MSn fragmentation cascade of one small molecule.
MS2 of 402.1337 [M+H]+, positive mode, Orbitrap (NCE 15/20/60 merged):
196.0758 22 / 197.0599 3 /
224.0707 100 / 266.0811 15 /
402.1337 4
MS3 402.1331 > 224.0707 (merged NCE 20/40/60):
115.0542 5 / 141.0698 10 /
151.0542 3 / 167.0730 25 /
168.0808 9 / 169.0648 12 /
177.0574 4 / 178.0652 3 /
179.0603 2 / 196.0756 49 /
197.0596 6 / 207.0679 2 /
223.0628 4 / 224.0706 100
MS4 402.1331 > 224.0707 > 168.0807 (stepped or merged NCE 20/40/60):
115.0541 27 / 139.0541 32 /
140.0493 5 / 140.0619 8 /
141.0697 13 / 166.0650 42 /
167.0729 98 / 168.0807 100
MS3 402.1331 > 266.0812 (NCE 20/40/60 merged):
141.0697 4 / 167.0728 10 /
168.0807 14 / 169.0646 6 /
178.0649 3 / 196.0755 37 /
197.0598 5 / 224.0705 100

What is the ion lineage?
C24H20NO5+ -(C10H10O3)-> C14H10NO2+ -(C2O2)-> C12H10N+
C24H20NO5+ -(C8H8O2)-> C16H12NO3+
1. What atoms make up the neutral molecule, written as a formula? C24H19NO5
2. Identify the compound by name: Oxyphenisatin acetate
3. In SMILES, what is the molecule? CC(=O)Oc1ccc(C2(c3ccc(OC(C)=O)cc3)C(=O)Nc3ccccc32)cc1
